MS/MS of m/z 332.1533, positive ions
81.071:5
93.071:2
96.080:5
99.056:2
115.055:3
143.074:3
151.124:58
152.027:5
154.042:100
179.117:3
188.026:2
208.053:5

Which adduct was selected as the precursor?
[M+H-H2O]+
Candidate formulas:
C11H24ClN9S (+0.6 ppm), C13H21F2N5O4 (+1.2 ppm), C16H29ClNO3P (-2.2 ppm), C18H24ClN3O2 (+2.5 ppm), C19H19N5O2 (+7.8 ppm); 52 CHNOPSFCl formulas within 10 ppm
Top-ranked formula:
C18H24ClN3O2
Please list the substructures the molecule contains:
amide; lactam; primary amine; benzene ring; aryl chloride
SMILES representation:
CN1C(=O)CC(C(=O)NC2CCCC2CN)C1c1cccc(Cl)c1
Instrument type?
Bruker timsTOF Pro 2
CE:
60 eV
CCS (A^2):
182.3
